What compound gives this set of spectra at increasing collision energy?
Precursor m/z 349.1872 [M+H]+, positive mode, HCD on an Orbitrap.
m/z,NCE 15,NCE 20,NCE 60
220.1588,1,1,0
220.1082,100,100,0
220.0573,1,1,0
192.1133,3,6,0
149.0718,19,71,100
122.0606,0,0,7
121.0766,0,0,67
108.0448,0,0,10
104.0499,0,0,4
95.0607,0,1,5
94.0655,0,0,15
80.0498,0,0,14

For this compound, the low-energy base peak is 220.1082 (C11H14N3O2+) and the high-energy base peak is 149.0718 (C8H9N2O+).
What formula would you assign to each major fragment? 220.1082 C11H14N3O2+, 149.0718 C8H9N2O+, 121.0766 C7H9N2+, 108.0448 C6H6NO+, 94.0655 C6H8N+, 80.0498 C5H6N+
Which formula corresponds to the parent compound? C17H24N4O4
In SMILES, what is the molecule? O=C(C1CC1c1cnn(C)c1)N(C)CC(=O)N1CCCC(C(=O)O)C1
